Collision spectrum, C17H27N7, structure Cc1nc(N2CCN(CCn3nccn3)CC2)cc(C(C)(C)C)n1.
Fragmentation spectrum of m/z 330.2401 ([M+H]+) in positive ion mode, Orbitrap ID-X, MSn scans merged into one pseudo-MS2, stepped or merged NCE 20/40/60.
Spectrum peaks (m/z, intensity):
78.0337 262 C5H4N+
121.0760 264
135.0916 280 C8H11N2+
136.0994 243 C8H12N2+
148.0868 117 C8H10N3+
149.0947 120 C8H11N3+
149.1072 179 C9H13N2+
151.1229 386 C9H15N2+
160.0868 205 C9H10N3+
162.1025 999 C9H12N3+
175.1104 153 C10H13N3+
176.1182 589 C10H14N3+
177.1260 491 C10H15N3+
188.1182 187 C11H14N3+
192.1494 570 C11H18N3+
202.1338 122 C12H16N3+
203.1417 271 C12H17N3+
218.1652 420 C13H20N3+
314.2089 345 C16H24N7+
330.2406 211 C17H28N7+
